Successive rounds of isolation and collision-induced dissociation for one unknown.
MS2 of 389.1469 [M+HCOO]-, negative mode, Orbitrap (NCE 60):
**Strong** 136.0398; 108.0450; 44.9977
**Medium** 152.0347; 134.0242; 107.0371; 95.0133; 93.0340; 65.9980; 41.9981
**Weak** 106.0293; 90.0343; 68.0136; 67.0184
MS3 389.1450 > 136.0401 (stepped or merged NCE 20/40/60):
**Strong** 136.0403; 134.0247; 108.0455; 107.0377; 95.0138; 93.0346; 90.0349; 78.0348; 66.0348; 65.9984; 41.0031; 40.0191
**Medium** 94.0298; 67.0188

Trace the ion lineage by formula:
C18H21N4O6- -(C11H15N3O4)-> C7H6NO2-
Q: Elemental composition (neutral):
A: C17H20N4O4
Q: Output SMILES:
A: Cc1noc(C2(NC(=O)Nc3ccc4c(c3)OCO4)CCCCC2)n1
